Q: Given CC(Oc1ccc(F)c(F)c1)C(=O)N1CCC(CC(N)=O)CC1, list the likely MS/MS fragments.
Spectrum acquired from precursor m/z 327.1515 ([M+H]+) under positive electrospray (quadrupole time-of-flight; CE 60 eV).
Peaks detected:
**+++ [> 30 %]** 67.0417 [C4H5N+], 82.0646 [C5H8N+], 97.0885 [C6H11N+], 109.0444 [C7H6F+], 113.0196 [C6H3F2+], 114.0278 [C6H4F2+], 127.0367 [C7H5F2+], 141.0262
**++ [5–30 %]** 84.0807 [C5H10N+], 96.0435 [C5H6NO+]
Ion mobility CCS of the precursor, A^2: 173.2
